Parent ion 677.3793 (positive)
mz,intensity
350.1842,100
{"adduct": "[2M+Na]+", "neutral_mass": "327.1947", "formula": "C19H25N3O2", "fragments": "350.1842 C19H25N3NaO2+", "instrument": "Bruker timsTOF Pro 2", "collision_energy": "60 eV", "ccs": "255.2"}
